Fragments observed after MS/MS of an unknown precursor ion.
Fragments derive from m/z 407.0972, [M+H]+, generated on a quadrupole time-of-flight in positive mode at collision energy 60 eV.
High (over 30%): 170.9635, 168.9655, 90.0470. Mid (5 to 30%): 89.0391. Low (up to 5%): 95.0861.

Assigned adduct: [M+H]+. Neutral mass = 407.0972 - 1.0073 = 406.0899 Da.
Elemental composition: C19H23BrN2O3, +1.8 ppm, RDBE 9.
Assigned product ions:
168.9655 C7H6Br+, loss of C12H18N2O3
90.0470 C7H6+, loss of C12H18BrN2O3
89.0391 C7H5+, loss of C12H19BrN2O3
Substructure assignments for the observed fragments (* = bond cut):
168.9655 *Cc1ccc(Br)cc1
90.0470 *Cc1ccc(*)cc1
89.0391 *Cc1ccc(*)cc1
Match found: C19H23BrN2O3 / CN(Cc1ccc(Br)cc1)C(=O)CN1C(=O)CC2(CCCCC2)C1=O
